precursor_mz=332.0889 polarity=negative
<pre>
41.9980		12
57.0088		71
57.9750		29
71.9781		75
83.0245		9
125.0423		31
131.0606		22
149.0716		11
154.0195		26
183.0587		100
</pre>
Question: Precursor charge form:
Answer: [M-H]-
Question: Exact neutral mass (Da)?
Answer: 333.0970
Question: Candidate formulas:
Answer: C13H17F2N3O3S (+0.9 ppm), C21H13F2NO (-1.0 ppm), C16H19N3OS2 (-2.3 ppm), C11H22F2NO4PS (-4.0 ppm); 36 CHNOPSFCl formulas within 5 ppm
Question: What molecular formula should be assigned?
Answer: C16H19N3OS2
Question: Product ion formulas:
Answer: 183.0587 C8H11N2OS-; 125.0423 C7H9S-; 71.9781 CN2S-; 57.9750 CNS-; 57.0088 CHN2O-
Question: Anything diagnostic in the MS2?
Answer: 41.9980 = cyanate
Question: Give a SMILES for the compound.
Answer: CCc1c(C(=O)NNC(=S)NCc2ccccc2)csc1C
Question: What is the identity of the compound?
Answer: N-benzyl-2-[(4-ethyl-5-methyl-3-thienyl)carbonyl]hydrazinecarbothioamide
Question: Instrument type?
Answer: Orbitrap ID-X
Question: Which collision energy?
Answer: NCE 60%
